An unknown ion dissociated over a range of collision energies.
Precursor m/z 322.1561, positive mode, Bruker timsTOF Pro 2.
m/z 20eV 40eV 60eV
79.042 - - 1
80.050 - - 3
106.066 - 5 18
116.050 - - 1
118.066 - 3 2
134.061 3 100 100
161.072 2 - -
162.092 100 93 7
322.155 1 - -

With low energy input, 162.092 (C10H12NO+) is the prominent product ion; with high energy input, 134.061 (C8H8NO+) is.
Which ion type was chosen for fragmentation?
[M+H]+
Product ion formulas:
162.092 C10H12NO+, 134.061 C8H8NO+, 106.066 C7H8N+
What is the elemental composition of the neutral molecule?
C19H19N3O2
Report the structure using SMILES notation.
O=C(NC1CCCOC1c1ccncc1)c1ccc2cc[nH]c2c1
